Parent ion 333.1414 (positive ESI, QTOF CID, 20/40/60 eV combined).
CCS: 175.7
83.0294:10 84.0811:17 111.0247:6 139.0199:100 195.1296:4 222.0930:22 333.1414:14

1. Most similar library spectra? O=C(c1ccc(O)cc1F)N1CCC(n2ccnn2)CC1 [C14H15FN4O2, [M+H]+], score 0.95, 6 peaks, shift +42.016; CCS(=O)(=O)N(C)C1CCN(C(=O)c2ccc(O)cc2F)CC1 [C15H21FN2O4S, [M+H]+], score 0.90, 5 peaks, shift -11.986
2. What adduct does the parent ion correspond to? [M+H]+
3. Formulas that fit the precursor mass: C13H16N8O3 (-1.2 ppm), C18H18F2N2O2 (+1.5 ppm), C15H19F3N2O3 (-2.0 ppm), C8H22ClFN8OS (+9.5 ppm); 61 CHNOPSFCl formulas within 10 ppm
4. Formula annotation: C18H18F2N2O2
5. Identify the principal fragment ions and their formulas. 222.0930 C12H13FNO2+, 139.0199 C7H4FO2+, 84.0811 C5H10N+
6. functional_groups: amide; phenol; aniline nitrogen; benzene ring; piperidine; aryl fluoride
7. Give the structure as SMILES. O=C(c1ccc(O)cc1F)N1CCC(Nc2ccc(F)cc2)CC1
